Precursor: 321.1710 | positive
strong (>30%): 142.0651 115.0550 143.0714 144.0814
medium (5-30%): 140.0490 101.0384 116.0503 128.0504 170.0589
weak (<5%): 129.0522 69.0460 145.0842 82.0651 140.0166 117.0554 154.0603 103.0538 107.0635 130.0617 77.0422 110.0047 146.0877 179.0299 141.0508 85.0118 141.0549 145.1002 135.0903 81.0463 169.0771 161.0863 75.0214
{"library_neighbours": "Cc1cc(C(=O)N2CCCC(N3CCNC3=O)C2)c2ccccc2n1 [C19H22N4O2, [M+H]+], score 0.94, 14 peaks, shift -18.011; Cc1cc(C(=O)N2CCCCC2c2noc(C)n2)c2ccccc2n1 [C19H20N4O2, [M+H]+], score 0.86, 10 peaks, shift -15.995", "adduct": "[M+H]+", "candidate_formulas": "C19H20N4O (0.0 ppm), C8H22F2N6O5 (+5.5 ppm), C14H26FN2O3P (-8.7 ppm), C9H23F3N6OS (+9.7 ppm); 30 CHNOPSFCl formulas within 10 ppm", "formula": "C19H20N4O", "fragments": "144.0814 C10H10N+, 142.0651 C10H8N+, 140.0490 C10H6N+", "smiles": "Cc1cc(C(=O)N2CCC(n3ccnc3)CC2)c2ccccc2n1", "name": "4-[4-(1H-imidazol-1-yl)piperidine-1-carbonyl]-2-methylquinoline", "instrument": "Bruker timsTOF Pro 2", "collision_energy": "60 eV", "ccs": "175.6"}
